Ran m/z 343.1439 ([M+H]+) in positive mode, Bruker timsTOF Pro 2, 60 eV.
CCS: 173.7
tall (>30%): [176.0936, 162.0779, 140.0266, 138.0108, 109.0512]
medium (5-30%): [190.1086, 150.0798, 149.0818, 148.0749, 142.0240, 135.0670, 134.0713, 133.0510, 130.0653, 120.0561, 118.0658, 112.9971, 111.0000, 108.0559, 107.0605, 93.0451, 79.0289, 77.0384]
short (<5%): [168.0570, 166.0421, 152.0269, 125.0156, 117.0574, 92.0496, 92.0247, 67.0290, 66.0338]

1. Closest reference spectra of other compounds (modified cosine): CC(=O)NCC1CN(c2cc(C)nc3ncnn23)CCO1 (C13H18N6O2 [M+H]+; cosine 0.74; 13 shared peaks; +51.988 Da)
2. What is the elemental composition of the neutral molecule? C17H19ClN6
3. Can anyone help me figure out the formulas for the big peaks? 176.0936 C8H10N5+, 162.0779 C7H8N5+, 140.0266 C7H7ClN+, 138.0108 C7H5ClN+, 111.0000 C6H4Cl+
4. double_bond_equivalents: 11
5. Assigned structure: Cc1cc(N2CCCN(c3ccccc3Cl)CC2)n2ncnc2n1
6. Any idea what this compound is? 1-(2-chlorophenyl)-4-{5-methyl-[1,2,4]triazolo[1,5-a]pyrimidin-7-yl}-1,4-diazepane
